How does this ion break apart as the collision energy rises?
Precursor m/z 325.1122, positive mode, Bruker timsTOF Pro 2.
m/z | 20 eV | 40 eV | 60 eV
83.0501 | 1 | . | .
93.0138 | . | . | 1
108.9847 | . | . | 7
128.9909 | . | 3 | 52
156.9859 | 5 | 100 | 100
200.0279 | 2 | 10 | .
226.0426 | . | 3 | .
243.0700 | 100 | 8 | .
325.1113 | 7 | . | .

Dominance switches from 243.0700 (C11H13ClFN2O+) to 156.9859 (C7H3ClFO+) across the collision energy range.
{"adduct": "[M+H]+", "formula": "C16H18ClFN2O2", "smiles": "O=C(c1ccc(Cl)cc1F)N1CCN(C(=O)C2CCC2)CC1"}
